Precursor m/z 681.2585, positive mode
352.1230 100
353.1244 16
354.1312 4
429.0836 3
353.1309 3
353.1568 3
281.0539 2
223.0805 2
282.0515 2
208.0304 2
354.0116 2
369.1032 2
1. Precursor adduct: [2M+Na]+
2. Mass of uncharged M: 329.1351
3. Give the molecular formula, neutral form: C15H18F3N3O2
4. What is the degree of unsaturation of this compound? 7
5. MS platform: Bruker timsTOF Pro 2
6. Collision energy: 40 eV
7. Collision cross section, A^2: 242.8
